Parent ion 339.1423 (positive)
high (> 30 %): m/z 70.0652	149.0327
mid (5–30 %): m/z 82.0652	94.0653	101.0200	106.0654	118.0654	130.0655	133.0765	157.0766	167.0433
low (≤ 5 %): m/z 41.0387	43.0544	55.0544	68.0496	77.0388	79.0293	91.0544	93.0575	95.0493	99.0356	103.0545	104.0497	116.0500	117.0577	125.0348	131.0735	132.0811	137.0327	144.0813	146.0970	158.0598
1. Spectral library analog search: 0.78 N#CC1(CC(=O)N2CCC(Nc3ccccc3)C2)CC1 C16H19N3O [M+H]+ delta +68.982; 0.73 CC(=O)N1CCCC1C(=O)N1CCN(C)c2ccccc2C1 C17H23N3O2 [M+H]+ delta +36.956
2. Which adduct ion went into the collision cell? [M+H]+
3. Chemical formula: C16H17F3N4O
4. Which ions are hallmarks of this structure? 70.0652 = pyrrolinium (proline/pyrrolidine immonium)
5. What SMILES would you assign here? O=C(Cn1ccc(C(F)(F)F)n1)N1CCC(Nc2ccccc2)C1
6. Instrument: Orbitrap ID-X
7. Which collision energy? 60% (normalized)
